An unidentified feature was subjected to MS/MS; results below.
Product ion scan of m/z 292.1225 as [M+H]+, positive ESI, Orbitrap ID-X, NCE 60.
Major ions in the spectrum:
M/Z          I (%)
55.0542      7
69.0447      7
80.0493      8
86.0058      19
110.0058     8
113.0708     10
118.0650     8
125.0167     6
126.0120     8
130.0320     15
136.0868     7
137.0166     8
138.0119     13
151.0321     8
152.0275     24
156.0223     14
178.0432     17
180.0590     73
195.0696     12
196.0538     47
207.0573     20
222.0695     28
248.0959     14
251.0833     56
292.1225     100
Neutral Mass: 291.1154
Fragments: 251.0833 C10H13N5OS+; 207.0573 C8H9N5S+; 86.0058 C3H4NS+
Formula: C13H17N5OS
Smiles: c1sc(N2CCOCC2)nc1-c1nnc2n1CCCC2
